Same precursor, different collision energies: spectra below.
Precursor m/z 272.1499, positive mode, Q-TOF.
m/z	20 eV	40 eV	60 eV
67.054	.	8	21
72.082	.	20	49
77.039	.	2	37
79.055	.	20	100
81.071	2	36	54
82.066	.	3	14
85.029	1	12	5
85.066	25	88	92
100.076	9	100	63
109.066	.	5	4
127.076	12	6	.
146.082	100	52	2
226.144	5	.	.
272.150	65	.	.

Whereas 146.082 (C6H12NO3+) is the most intense fragment under gentle conditions, 79.055 (C6H7+) prevails under harsh ones.
{"adduct": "[M+H]+", "fragments": "146.082 C6H12NO3+; 127.076 C7H11O2+; 100.076 C5H10NO+; 85.066 C5H9O+; 85.029 C4H5O2+; 82.066 C5H8N+; 81.071 C6H9+; 79.055 C6H7+", "formula": "C13H21NO5", "smiles": "CC1CN(C(=O)CC2CCCCO2)CC(C(=O)O)O1"}
